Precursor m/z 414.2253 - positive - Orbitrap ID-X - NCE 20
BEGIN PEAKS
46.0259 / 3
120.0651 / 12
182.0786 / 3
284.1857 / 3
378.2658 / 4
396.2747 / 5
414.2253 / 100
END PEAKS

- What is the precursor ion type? [M+Na]+
- Give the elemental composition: C22H33NO5
- What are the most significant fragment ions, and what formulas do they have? 182.0786 C7H13NNaO3+
- Assigned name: Purpuride
- Can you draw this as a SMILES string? CC(=O)NC(C(=O)OC1CCC(C)(C)C2CCC3=C(COC3=O)C12C)C(C)C
- Organisms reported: Penicillium purpurogenum
